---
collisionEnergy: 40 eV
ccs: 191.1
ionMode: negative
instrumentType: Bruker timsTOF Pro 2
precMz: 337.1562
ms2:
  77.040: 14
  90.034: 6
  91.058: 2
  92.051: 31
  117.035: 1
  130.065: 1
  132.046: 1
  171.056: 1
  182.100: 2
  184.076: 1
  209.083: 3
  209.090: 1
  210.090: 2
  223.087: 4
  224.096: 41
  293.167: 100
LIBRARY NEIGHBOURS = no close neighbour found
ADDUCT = [M-H]-
NEUTRAL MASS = 338.1630
FORMULA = C20H22N2O3
FRAGMENTS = 293.167 C19H21N2O-, 224.096 C14H12N2O-, 92.051 C6H6N-
GROUPS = carboxylic acid, amide, benzene ring, pyridine
SMILES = Cc1nc(C(=O)N(Cc2ccccc2)C(C)C2CC2)ccc1C(=O)O
